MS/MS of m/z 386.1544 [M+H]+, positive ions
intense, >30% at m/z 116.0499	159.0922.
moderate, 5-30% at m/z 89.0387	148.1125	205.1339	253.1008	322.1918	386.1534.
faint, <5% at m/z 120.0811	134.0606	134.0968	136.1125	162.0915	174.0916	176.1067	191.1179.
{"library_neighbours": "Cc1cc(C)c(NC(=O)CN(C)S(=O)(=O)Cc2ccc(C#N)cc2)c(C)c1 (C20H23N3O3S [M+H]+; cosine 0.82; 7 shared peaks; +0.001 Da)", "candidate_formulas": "C17H21F6NO2 (-1.4 ppm), C20H23N3O3S (+2.9 ppm), C22H21F2NO3 (-4.7 ppm), C15H24ClN7OS (+5.1 ppm), C17H25ClFN5S (-8.3 ppm); 101 CHNOPSFCl formulas within 10 ppm", "formula": "C20H23N3O3S", "rdbe": "11", "smiles": "CCN(C(=O)CN(C)S(=O)(=O)Cc1ccc(C#N)cc1)c1ccccc1C", "name": "N-ethyl-2-[N-methyl(4-cyanophenyl)methanesulfonamido]-N-(2-methylphenyl)acetamide", "instrument": "Bruker timsTOF Pro 2", "collision_energy": "20/40/60 eV combined", "ccs": "184.2"}
